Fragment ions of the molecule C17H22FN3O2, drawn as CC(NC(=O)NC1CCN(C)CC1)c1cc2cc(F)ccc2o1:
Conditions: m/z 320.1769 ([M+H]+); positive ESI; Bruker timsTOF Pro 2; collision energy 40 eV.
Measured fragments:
strong (>30%): 98.097 [C6H12N+] 141.103 [C7H13N2O+] 163.056 [C10H8FO+]
medium (5-30%): 70.066 [C4H8N+] 115.055 [C9H7+] 115.123 [C6H15N2+] 135.061 [C9H8F+]
weak (<5%): 96.081 [C6H10N+] 109.045 [C7H6F+] 133.045 [C9H6F+]
